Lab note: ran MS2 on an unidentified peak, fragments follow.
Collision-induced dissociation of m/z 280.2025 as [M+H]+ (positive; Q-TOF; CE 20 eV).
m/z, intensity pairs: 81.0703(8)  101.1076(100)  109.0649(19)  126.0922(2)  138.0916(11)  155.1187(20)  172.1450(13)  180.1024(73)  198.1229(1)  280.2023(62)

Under [M+H]+, neutral M equals 280.2025 - 1.0073 = 279.1952 Da.
Candidate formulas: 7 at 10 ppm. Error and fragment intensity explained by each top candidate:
C8H25N9S -0.5 ppm, 78%
C15H25N3O2 +2.0 ppm, 100%
C10H26ClN7 +5.0 ppm, 76%
C8H22FN9O +7.5 ppm, 58%
Anyone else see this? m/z 155.1187 fits C8H15N2O+ from C15H25N3O2 but nothing from C8H25N9S.
Going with C15H25N3O2 here - most fragments fit it, +2.0 ppm off, RDBE 5.
Key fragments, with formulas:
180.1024 C10H14NO2+, loss of C5H12N2
172.1450 C8H18N3O+, loss of C7H8O
155.1187 C8H15N2O+, loss of C7H11NO
138.0916 C8H12NO+, loss of C7H14N2O
109.0649 C7H9O+, loss of C8H17N3O
101.1076 C5H13N2+, loss of C10H13NO2
81.0703 C6H9+, loss of C9H17N3O2
Substructure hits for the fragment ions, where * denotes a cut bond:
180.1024 *C(=O)CCNC(=O)C1CC1C1CC1
172.1450 *NCCC(=O)N1CCN(C)CC1
155.1187 *CCC(=O)N1CCN(C)CC1
138.0916 *CNC(=O)C1CC1C1CC1
Structure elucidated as CN1CCN(C(=O)CCNC(=O)C2CC2C2CC2)CC1; its formula is C15H25N3O2.
